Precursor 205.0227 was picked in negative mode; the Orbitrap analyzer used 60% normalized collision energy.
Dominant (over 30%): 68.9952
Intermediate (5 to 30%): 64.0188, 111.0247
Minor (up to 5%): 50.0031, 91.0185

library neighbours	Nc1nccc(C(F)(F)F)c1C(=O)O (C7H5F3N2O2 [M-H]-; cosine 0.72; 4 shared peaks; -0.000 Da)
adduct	[M-H]-
candidate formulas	C12H8ClF (+0.6 ppm), C7H5F3N2O2 (-1.6 ppm), C5H10N4OS2 (+1.8 ppm), C10H4F2N2O (+3.9 ppm), C8H9F2O2P (-4.1 ppm); 6 CHNOPSFCl formulas within 5 ppm
formula	C7H5F3N2O2
fragments	68.9952 CF3-
smiles	Cc1cc(C(=O)O)nc(C(F)(F)F)n1
